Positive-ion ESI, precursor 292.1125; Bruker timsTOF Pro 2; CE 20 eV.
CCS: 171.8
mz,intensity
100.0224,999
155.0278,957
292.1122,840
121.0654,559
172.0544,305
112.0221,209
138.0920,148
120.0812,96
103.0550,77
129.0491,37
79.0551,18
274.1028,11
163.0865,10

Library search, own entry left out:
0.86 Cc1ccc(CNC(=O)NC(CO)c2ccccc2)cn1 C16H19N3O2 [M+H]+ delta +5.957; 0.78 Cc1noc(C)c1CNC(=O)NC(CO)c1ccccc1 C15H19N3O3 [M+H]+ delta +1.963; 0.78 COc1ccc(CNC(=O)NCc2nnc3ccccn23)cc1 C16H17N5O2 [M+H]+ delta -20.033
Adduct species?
[M+H]+
What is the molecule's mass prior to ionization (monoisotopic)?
291.1041
Candidate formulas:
C6H19ClFN7OS (+2.7 ppm), C14H17N3O2S (+3.7 ppm), C8H17ClF3N5O (-7.4 ppm); 37 CHNOPSFCl formulas within 10 ppm
Neutral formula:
C14H17N3O2S
Parent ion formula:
C14H18N3O2S+
IHD?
8
Structure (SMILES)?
c1(CNC(=O)NC(CO)c2ccccc2)scnc1C
